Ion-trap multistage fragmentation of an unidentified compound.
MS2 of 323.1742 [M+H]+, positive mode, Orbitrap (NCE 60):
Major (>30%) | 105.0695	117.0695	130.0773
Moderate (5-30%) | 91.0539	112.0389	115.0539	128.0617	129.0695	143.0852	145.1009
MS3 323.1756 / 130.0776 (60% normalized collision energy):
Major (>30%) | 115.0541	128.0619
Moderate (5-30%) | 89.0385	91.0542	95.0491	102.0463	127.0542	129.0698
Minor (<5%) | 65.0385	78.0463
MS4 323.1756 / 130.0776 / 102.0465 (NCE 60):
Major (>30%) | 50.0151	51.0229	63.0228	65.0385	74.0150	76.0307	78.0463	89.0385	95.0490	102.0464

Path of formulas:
C20H23N2O2+, minus C10H13N2O2 gives C10H10+, minus C2H4 gives C8H6+
From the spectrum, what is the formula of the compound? C20H22N2O2. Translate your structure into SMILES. Cc1ccccc1C1CC(N(C(=O)c2ncccc2O)C2CC2)C1.
